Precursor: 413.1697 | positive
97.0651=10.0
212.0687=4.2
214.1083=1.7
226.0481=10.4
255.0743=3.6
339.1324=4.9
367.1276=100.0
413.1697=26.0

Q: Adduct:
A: [M+H]+
Q: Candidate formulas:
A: C22H24N2O6 (-2.5 ppm), C20H23F3N2O4 (+3.5 ppm), C18H25F5N2OS (+4.0 ppm); 154 CHNOPSFCl formulas within 10 ppm
Q: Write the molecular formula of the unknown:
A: C20H23F3N2O4
Q: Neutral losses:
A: C2H6O (ethanol) to 367.1276
Q: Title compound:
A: ethyl 3-({[1-methyl-5-(trifluoromethyl)-1H-indol-2-yl]formamido}methyl)oxane-3-carboxylate
Q: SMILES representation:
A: C1OCCCC1(CNC(=O)c1cc2cc(C(F)(F)F)ccc2n1C)C(=O)OCC
Q: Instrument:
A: Bruker timsTOF Pro 2
Q: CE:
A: 20 eV
Q: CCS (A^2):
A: 199.4
